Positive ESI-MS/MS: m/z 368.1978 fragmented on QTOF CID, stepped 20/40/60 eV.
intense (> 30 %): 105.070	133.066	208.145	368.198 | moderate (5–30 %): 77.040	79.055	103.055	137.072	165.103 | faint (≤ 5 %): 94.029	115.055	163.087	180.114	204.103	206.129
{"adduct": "[M+H]+", "neutral_mass": "367.1896", "precursor_ion": "C21H26N3O3+", "fragments": "208.145 C11H18N3O+, 165.103 C9H13N2O+, 137.072 C7H9N2O+, 133.066 C9H9O+, 105.070 C8H9+", "diagnostic_ions": "77.040 = phenyl", "formula": "C21H25N3O3", "rdbe": "11", "groups": "amide, aniline nitrogen, benzene ring, pyridine, piperazine", "smiles": "CCOc1cccc(N2CCN(C(=O)C3CCOc4ccccc43)CC2)n1"}
